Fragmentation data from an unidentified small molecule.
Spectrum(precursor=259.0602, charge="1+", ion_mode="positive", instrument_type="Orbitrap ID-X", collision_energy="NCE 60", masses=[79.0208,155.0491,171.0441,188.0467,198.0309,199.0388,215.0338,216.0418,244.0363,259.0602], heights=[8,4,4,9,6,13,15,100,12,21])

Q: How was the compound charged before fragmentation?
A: [M+H]+
Q: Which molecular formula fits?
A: C14H10O5
Q: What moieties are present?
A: phenol, methoxy, benzene ring
Q: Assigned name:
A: Gentisin
Q: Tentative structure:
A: COc1cc(O)c2c(=O)c3cc(O)ccc3oc2c1
Q: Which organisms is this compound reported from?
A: Gentiana lutea, Calophyllum teysmannii, Swertia petiolata, Polygala tenuifolia and 3 more
